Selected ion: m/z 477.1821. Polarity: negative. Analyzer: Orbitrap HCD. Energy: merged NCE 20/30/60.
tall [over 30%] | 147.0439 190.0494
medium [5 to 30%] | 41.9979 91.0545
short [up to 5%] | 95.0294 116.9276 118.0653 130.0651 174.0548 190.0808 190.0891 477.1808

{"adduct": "[M-H]-", "precursor_ion": "C27H26FN2O5-", "fragments": "190.0494 C10H8NO3-, 147.0439 C9H7O2-, 41.9979 CNO-", "formula": "C27H27FN2O5", "groups": "carboxylic acid, methoxy, urea, benzene ring, aryl fluoride", "smiles": "O=C(NC(Cc1ccccc1)C(=O)O)N1CCc2cc(OC)c(OC)cc2C1c1ccc(F)cc1"}
